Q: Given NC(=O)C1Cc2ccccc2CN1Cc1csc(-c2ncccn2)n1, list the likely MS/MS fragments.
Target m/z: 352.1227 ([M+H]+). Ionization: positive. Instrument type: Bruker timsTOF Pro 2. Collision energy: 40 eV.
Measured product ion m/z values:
pic 106.040 / 4
pic 130.066 / 27 = C9H8N+
pic 176.028 / 100 = C8H6N3S+
pic 178.044 / 22 = C8H8N3S+
pic 307.102 / 9 = C17H15N4S+
CCS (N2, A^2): 254.3
